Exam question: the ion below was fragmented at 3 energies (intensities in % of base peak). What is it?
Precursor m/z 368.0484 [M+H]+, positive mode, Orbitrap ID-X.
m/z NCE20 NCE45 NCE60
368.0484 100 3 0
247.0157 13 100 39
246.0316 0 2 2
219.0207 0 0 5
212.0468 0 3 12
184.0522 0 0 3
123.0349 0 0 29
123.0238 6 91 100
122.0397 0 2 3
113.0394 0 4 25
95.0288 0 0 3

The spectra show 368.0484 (C20H12ClFNO3+) as the strongest signal at low energy, with 123.0238 (C7H4FO+) taking its place at high energy.
formula: C20H11ClFNO3
smiles: O=C(Nc1ccc2c(=O)c3cccc(Cl)c3oc2c1)c1cccc(F)c1
